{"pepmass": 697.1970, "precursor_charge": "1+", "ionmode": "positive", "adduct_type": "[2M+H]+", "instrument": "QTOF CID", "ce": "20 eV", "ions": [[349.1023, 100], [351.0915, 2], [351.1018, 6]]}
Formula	C17H17FN2O3S
